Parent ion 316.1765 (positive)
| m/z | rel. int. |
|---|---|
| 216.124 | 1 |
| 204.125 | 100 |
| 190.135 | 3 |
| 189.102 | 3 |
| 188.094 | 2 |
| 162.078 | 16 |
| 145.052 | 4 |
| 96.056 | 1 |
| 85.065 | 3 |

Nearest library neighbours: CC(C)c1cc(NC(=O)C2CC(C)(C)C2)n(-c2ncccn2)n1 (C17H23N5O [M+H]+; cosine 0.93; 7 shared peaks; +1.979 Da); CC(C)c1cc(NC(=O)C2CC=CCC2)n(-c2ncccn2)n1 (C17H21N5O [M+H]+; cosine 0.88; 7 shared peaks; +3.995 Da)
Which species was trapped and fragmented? [M+H]+
Neutral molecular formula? C16H21N5O2
Assigned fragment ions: 204.125 C10H14N5+, 190.135 C11H16N3+, 189.102 C11H13N2O+, 162.078 C7H8N5+, 145.052 C7H5N4+
Give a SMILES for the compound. CC(C)c1cc(NC(=O)C2CCCOC2)n(-c2ncccn2)n1
Instrument: Bruker timsTOF Pro 2
Collision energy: 40 eV
Collision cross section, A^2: 174.7
